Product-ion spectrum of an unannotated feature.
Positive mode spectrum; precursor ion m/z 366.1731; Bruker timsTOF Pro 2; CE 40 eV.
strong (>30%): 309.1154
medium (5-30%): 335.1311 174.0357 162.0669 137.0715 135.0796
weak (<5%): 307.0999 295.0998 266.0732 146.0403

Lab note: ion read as [M+H]+, so M = 366.1731 - 1.0073 = 365.1658 Da.
Elemental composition C20H20FN5O (+1.7 ppm, RDBE 13), picked from 59 formulas within 10 ppm.
How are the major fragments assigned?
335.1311 C19H16FN4O+, loss of methylamine (CH5N)
309.1154 C17H14FN4O+, loss of C3H7N
266.0732 C15H9FN3O+, loss of C5H12N2
174.0357 C10H5FNO+, loss of C10H16N4
162.0669 C8H8N3O+, loss of C12H13FN2
Suggested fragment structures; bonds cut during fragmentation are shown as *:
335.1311 *CCN(CC*)c1ccc(NC(=O)c2cc(F)c3ncccc3c2)cn1
266.0732 *c1ccc(NC(=O)c2cc(F)c3ncccc3c2)cn1
174.0357 *C(=O)c1cc(F)c2ncccc2c1
Matched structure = 8-fluoro-N-[6-(4-methylpiperazin-1-yl)pyridin-3-yl]quinoline-6-carboxamide, C20H20FN5O, CN1CCN(c2ccc(NC(=O)c3cc(F)c4ncccc4c3)cn2)CC1
